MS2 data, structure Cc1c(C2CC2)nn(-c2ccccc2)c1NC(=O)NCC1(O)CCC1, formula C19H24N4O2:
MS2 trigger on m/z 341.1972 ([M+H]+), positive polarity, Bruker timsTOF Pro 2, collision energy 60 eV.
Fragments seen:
130.0655; 100
132.0685; 97
77.0384; 95 "C6H5+"
118.0656; 69
172.0888; 44 "C10H10N3+"
94.0654; 43 "C6H8N+"
103.0545; 41
104.0510; 36 "C7H6N+"
173.0946; 35
93.0574; 30 "C6H7N+"
145.0764; 29
120.0811; 28
119.0633; 27
92.0493; 23 "C6H6N+"
182.0827; 23 "C12H10N2+"
